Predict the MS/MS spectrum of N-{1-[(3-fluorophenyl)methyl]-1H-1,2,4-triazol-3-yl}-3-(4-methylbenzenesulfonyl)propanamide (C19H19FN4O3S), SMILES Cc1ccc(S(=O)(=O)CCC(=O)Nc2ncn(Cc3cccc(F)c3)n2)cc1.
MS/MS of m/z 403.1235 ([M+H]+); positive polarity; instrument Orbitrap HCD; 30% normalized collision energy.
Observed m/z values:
139.0209 100 C7H7OS+
193.0881 39 C9H10FN4+
247.0989 23 C12H12FN4O+
109.0445 14 C7H6F+
